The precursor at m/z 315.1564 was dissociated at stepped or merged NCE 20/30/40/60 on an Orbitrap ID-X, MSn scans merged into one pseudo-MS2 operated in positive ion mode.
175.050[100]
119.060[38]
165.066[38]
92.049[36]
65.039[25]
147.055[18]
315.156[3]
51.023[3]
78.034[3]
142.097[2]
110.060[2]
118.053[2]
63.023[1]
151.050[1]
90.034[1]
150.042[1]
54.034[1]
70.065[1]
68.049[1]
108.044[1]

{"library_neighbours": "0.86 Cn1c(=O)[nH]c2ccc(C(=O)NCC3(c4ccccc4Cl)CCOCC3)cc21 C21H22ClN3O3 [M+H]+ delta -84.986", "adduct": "[M+H]+", "candidate_formulas": "C15H18N6O2 (0.0 ppm), C17H21F3O2 (-0.8 ppm), C12H27FN2O2S2 (-2.1 ppm), C14H28ClFO2S (+2.8 ppm), C20H23FS (-4.2 ppm); 20 CHNOPSFCl formulas within 5 ppm", "formula": "C15H18N6O2", "fragments": "175.050 C9H7N2O2+; 147.055 C8H7N2O+; 119.060 C7H7N2+", "rdbe": "10", "smiles": "CC(C)c1n[nH]c(CNC(=O)c2ccc3[nH]c(=O)n(C)c3c2)n1"}
